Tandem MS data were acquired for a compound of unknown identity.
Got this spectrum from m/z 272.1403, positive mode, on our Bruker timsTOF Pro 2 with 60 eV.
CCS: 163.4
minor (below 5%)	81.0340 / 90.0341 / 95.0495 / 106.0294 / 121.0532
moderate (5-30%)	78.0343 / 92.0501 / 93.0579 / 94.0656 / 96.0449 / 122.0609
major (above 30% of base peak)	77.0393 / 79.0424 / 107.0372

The [M+H]+ assignment implies a neutral mass of 272.1403 - 1.0073 = 271.1330 Da.
Candidates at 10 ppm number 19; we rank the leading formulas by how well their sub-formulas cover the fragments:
C12H18FN3O3 -0.7 ppm, 100%
C13H22NO3P -2.6 ppm, 100%
C15H17N3O2 +3.5 ppm, 100%
C12H21N3O2S -8.9 ppm, 100%
Tie-break: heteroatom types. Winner C15H17N3O2 (+3.5 ppm, RDBE 9); runner-up C12H18FN3O3 needs more element kinds.
Can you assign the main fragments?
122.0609 C7H8NO+, loss of C8H10N2O
107.0372 C6H5NO+, loss of C9H13N2O
92.0501 C6H6N+, loss of C9H12N2O2
79.0424 C5H5N+, loss of C10H13N2O2
77.0393 C6H5+, loss of C9H13N3O2
Suggested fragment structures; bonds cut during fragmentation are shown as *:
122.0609 *Cc1cccc(OC)n1
107.0372 *c1cccc(OC)n1
92.0501 *Cc1cccc(*)n1
79.0424 *c1cccc(*)n1
Conclusion: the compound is COc1cccc(Cn2cnc(C3CCC3)cc2=O)n1, formula C15H17N3O2.
